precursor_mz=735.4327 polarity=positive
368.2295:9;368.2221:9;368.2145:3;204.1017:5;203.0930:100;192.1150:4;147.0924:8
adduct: [2M+H]+
formula: C19H25N7O
fragments: 368.2221 C19H26N7O+; 203.0930 C10H11N4O+; 192.1150 C10H14N3O+; 147.0924 C9H11N2+
smiles: CCn1cc(C(=O)N2CCC(c3c[nH]nc3C)CC2)c(-c2cnn(C)c2)n1
name: 1-ethyl-1'-methyl-4-[4-(3-methyl-1H-pyrazol-4-yl)piperidine-1-carbonyl]-1H,1'H-3,4'-bipyrazole
instrument: Bruker timsTOF Pro 2
collision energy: 60 eV
ccs: 278.1
